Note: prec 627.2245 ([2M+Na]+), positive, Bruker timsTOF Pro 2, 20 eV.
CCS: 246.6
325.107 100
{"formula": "C15H15FN4O2", "rdbe": "10"}
